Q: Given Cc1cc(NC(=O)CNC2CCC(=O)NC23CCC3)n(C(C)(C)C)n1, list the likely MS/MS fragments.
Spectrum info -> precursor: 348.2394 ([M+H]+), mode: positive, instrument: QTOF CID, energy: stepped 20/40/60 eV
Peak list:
>30%:
274.1670 [C14H20N5O+] 98.0720 [C4H8N3+] 167.1187 [C9H15N2O+] 138.0921 [C8H12NO+] 195.1135 [C10H15N2O2+] 292.1775 [C14H22N5O2+] 150.0921 [C9H12NO+]
5-30%:
122.0974 [C8H12N+]
